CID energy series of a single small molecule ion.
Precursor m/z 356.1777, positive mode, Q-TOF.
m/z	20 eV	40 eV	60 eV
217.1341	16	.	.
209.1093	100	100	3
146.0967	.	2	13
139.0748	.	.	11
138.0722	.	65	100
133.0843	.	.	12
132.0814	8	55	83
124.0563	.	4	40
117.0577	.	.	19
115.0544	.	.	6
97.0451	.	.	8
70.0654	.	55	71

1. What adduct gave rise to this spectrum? [M+H]+
2. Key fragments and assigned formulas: 209.1093 C11H14FN2O+; 146.0967 C10H12N+; 124.0563 C7H7FN+; 117.0577 C8H7N+; 70.0654 C4H8N+
3. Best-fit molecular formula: C20H22FN3O2
4. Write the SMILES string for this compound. CC(C(=O)N1CCc2ccccc21)N(C)CC(=O)Nc1cccc(F)c1
